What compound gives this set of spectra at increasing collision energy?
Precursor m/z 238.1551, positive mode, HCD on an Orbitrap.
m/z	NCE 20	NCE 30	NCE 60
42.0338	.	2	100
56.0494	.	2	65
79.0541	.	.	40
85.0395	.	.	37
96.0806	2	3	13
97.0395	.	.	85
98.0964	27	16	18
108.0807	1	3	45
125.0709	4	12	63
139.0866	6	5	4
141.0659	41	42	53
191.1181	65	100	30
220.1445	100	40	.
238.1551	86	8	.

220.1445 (C12H18N3O+) rules the low-energy spectrum, and 42.0338 (C2H4N+) rules the high-energy one.
In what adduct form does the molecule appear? [M+H]+. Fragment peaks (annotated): 220.1445 C12H18N3O+, 191.1181 C11H15N2O+, 141.0659 C6H9N2O2+, 125.0709 C6H9N2O+, 108.0807 C7H10N+, 98.0964 C6H12N+, 97.0395 C4H5N2O+, 96.0806 C6H10N+. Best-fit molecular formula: C12H19N3O2. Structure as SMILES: CCn1cc2c(n1)C(O)CC1(CCNCC1)O2.
